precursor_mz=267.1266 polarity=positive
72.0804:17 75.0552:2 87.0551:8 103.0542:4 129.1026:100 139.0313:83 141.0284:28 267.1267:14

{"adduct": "[M+H]+", "formula": "C14H19ClN2O", "fragments": "139.0313 C8H8Cl+; 129.1026 C6H13N2O+; 103.0542 C8H7+; 87.0551 C3H7N2O+; 72.0804 C4H10N+", "smiles": "CC(c1ccc(Cl)cc1)N(C)C(=O)NCC1CC1", "name": "1-[1-(4-chlorophenyl)ethyl]-3-(cyclopropylmethyl)-1-methylurea", "instrument": "Bruker timsTOF Pro 2", "collision_energy": "20 eV", "ccs": "162.1"}
